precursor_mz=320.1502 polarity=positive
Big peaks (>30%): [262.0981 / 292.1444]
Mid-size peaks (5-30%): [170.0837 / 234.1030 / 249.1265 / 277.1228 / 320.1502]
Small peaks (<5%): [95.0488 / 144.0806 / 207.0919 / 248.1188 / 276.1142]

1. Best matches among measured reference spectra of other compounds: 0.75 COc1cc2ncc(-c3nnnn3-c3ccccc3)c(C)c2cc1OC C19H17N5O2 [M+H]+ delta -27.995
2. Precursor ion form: [M+H]+
3. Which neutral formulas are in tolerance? C18H17N5O (-1.2 ppm), C8H23F2N7S2 (+1.5 ppm), C9H23ClFN5O4 (+2.1 ppm), C13H17F4N5 (+2.9 ppm), C17H21NO5 (+3.0 ppm); 17 CHNOPSFCl formulas within 5 ppm
4. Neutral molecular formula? C18H17N5O
5. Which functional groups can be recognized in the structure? methoxy, benzene ring, indole
6. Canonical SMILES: COc1ccc(-n2nnnc2-c2c[nH]c3c(C)c(C)ccc23)cc1
7. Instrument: Orbitrap ID-X
8. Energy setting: stepped or merged NCE 15/20/60
